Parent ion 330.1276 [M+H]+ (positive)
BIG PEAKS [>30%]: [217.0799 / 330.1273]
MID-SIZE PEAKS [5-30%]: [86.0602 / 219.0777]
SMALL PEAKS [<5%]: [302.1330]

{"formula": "C17H19N3O2S", "fragments": "217.0799 C12H13N2S+, 86.0602 C4H8NO+", "smiles": "O=C(Nc1nc(-c2ccc3c(c2)CCC3)cs1)C1COCCN1", "instrument": "Bruker timsTOF Pro 2", "collision_energy": "20 eV", "ccs": "184.2"}
